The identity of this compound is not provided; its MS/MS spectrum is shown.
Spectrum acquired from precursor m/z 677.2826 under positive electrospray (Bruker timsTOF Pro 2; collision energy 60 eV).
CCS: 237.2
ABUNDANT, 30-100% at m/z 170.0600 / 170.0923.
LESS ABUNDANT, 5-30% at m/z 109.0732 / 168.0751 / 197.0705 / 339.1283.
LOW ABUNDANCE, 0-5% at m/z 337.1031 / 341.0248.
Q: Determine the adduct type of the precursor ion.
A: [2M+H]+
Q: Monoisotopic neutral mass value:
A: 338.1379
Q: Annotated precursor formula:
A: C36H37N8O6+
Q: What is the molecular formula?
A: C18H18N4O3
Q: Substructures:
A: amide, nitrile, benzene ring, piperidine
Q: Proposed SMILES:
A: N#Cc1cccc(C2CC2C(=O)N2CCC(c3n[nH]c(=O)o3)CC2)c1
Q: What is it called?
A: rac-3-[(1R,2R)-2-[4-(5-oxo-4,5-dihydro-1,3,4-oxadiazol-2-yl)piperidine-1-carbonyl]cyclopropyl]benzonitrile
